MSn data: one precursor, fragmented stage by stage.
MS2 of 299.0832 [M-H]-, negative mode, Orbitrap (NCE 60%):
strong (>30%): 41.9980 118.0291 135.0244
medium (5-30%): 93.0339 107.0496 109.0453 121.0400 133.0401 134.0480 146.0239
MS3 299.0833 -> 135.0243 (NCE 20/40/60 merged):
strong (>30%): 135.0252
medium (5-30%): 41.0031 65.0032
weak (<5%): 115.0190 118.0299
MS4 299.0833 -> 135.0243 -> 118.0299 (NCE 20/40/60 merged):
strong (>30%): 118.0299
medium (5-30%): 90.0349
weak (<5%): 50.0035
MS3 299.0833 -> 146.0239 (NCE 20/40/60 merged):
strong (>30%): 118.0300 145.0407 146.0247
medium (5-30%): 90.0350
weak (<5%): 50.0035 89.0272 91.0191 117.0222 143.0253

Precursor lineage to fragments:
C16H12FN2O3- -(C8H8FNO)-> C8H4NO2-
1. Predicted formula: C16H13FN2O3
2. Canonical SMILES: O=C(Cc1ccc(F)cc1)NN=Cc1ccc2c(c1)OCO2
